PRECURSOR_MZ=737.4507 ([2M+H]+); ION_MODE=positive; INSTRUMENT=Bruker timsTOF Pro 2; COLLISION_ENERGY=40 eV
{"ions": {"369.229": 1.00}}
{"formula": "C21H28N4O2"}
